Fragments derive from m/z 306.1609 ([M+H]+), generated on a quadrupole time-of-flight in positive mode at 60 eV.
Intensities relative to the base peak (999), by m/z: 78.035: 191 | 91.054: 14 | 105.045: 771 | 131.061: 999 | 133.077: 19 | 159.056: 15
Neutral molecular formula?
C19H19N3O
Which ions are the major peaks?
131.061 C8H7N2+
Deduced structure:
O=C(Cc1cn2ccccc2n1)Nc1cccc2c1CCCC2
